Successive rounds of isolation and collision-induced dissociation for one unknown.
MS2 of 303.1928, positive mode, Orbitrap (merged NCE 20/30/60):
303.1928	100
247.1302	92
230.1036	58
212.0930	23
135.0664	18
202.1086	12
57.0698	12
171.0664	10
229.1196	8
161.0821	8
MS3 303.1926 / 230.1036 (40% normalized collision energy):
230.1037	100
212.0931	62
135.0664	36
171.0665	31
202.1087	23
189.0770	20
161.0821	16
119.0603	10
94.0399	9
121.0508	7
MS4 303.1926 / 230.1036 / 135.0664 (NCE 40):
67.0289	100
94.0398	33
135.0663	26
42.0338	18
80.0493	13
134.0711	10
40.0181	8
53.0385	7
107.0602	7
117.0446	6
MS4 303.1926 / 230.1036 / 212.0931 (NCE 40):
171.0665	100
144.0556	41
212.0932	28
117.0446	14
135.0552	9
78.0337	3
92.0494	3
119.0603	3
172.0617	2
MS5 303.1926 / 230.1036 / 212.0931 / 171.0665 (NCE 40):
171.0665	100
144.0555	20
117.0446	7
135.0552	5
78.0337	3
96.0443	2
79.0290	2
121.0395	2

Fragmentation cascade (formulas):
C15H23N6O+, minus C4H11N gives C11H12N5O+, minus C5H5NO gives C6H7N4+
C15H23N6O+, minus C4H11N gives C11H12N5O+, minus H2O gives C11H10N5+, minus C2H3N gives C9H7N4+
Fragmented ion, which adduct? [M+H]+
Deduce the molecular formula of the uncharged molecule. C15H22N6O
2D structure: n1ccn2c(C)nnc2c1N1CCC(C(=O)NC(C)(C)C)C1
